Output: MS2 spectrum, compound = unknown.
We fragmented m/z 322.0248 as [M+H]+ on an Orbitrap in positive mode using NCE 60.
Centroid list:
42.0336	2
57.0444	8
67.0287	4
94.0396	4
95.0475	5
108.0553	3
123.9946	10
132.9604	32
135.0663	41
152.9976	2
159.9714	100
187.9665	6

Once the [M+H]+ adduct is accounted for, M = 322.0248 - 1.0073 = 321.0175 Da.
The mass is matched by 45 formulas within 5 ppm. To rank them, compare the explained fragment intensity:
C12H9ClN5O2P -2.2 ppm, 100%
C13H9Cl2N5O -2.8 ppm, 100%
C8H6ClF2N7O3 -4.2 ppm, 85%
Coverage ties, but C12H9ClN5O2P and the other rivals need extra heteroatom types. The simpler C13H9Cl2N5O is right (-2.8 ppm; RDBE 11).
Product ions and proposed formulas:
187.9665 C7H4Cl2NO+, loss of C6H6N4
159.9714 C6H4Cl2N+, loss of C7H6N4O
135.0663 C6H7N4+, loss of C7H3Cl2NO
123.9946 C6H3ClN+, loss of C7H7ClN4O
Candidate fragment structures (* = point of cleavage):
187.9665 *C(=O)Nc1cccc(Cl)c1Cl
159.9714 *Nc1cccc(Cl)c1Cl
135.0663 *c1ccc2nnc(C)n2n1
Conclusion: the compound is Cc1nnc2ccc(C(=O)Nc3cccc(Cl)c3Cl)nn12, formula C13H9Cl2N5O.
